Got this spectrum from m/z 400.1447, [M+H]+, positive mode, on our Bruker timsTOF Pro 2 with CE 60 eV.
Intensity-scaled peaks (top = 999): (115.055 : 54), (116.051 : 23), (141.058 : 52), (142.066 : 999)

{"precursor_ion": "C19H22N5O3S+", "formula": "C19H21N5O3S", "groups": "lactam; sulfonamide; benzene ring; pyridine; pyrazole", "name": "N-[1-(1-methyl-1H-pyrazol-5-yl)-2-oxopiperidin-3-yl]-1-(quinolin-8-yl)methanesulfonamide", "smiles": "C(c1cccc2cccnc12)S(=O)(=O)NC1CCCN(c2ccnn2C)C1=O"}
